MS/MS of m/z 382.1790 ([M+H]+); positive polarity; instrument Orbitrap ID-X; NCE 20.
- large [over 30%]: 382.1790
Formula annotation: C19H20FN7O
What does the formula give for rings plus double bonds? 13
